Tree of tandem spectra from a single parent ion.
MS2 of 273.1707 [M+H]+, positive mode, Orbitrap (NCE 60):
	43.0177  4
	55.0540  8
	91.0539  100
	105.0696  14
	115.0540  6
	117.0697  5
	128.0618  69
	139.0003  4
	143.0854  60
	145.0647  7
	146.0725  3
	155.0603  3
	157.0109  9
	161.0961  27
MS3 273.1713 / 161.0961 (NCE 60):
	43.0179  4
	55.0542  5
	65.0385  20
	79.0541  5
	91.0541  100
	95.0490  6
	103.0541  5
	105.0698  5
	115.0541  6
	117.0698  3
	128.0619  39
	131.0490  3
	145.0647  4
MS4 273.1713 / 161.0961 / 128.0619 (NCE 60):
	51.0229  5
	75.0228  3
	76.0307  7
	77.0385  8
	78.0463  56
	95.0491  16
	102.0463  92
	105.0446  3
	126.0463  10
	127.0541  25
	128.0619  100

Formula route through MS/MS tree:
C15H21N4O+, minus C4H8N4 gives C11H13O+, minus CH5O gives C10H8+
Formula: C15H20N4O
Smiles: CN(Cc1ncn[nH]1)C(=O)c1ccccc1C(C)(C)C
